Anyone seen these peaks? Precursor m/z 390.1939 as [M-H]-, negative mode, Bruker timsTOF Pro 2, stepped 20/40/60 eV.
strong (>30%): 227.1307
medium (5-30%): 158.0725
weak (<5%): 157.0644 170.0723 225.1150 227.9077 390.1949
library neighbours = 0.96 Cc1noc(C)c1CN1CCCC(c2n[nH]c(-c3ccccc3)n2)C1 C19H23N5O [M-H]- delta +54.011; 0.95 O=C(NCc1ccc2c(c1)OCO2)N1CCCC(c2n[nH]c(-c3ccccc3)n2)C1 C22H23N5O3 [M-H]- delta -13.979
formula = C22H25N5O2
smiles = n1c(C2CCCN(C(=O)NCc3cccc(CO)c3)C2)n[nH]c1-c1ccccc1
